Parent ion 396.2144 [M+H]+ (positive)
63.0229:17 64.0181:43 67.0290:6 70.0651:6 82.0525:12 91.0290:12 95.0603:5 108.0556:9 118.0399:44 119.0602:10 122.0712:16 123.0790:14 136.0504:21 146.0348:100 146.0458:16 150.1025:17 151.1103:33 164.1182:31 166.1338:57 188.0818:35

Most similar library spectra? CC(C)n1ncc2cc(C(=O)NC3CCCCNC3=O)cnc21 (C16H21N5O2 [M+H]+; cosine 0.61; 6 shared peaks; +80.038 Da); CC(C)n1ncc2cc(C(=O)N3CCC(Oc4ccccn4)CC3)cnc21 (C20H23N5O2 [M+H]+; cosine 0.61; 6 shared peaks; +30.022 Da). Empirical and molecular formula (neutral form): C20H25N7O2. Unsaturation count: 12. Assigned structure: Cc1cc(N2CCCC(NC(=O)c3cnc4c(cnn4C(C)C)c3)C2=O)n(C)n1. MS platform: Orbitrap ID-X, MSn scans merged into one pseudo-MS2. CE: merged NCE 20/30/40/45/60.
